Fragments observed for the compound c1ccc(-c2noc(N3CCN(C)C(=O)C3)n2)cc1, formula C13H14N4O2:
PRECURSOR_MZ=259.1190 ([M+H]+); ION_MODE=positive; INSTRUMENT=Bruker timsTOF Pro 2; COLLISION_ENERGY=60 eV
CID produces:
**+++ above 30% of base peak** 69.0466; 85.0760; 113.0721
**++ 5-30%** 77.0394; 83.0609; 84.0458; 85.0869; 103.0429; 112.0890; 146.0739
**+ below 5%** 150.0908
Ion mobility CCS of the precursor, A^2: 162.1
